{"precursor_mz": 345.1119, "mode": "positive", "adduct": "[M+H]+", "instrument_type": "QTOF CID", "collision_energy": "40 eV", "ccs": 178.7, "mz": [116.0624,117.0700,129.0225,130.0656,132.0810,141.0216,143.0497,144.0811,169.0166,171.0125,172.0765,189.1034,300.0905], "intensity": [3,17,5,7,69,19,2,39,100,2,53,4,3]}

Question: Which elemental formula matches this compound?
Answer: C17H17ClN4O2
Question: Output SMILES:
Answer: NC(=O)C1Cc2ccccc2CN1CC(=O)Nc1ccc(Cl)cn1
